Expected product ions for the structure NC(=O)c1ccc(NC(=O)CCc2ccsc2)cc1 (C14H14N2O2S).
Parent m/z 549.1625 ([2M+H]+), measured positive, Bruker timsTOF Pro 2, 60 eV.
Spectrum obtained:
94.065 6
94.067 3
97.008 7
97.011 47
111.024 3
120.044 80
122.029 9
137.072 100
139.020 7
Collision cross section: 223.6
